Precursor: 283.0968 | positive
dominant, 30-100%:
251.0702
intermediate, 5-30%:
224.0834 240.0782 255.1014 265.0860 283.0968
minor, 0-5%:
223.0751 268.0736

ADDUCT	[M+H-H2O]+
CANDIDATE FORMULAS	C17H16O5 (+1.0 ppm), C10H16N6O3S (-1.2 ppm), C8H10F2N10O (-2.1 ppm), C11H22Cl2N2O3 (-2.2 ppm); 21 CHNOPSFCl formulas within 5 ppm
FORMULA	C17H16O5
NEUTRAL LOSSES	CH3 (a methyl radical) to 268.0736; H2O (water) to 265.0860; CO (carbon monoxide) to 255.1014; CH4O (methanol) to 251.0702
RDBE	10
GROUPS	lactone; alcohol; methoxy; benzene ring
SMILES	COc1cccc(C(O)C2OC(=O)c3ccccc32)c1OC
INSTRUMENT	Orbitrap ID-X
COLLISION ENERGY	20% (normalized)
